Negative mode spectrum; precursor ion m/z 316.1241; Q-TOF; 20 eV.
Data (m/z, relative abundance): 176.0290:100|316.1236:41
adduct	[M-H]-
formula	C15H19N5OS
name	1-(1-methylpiperidin-4-yl)-3-(3-phenyl-1,2,4-thiadiazol-5-yl)urea
smiles	CN1CCC(NC(=O)Nc2nc(-c3ccccc3)ns2)CC1
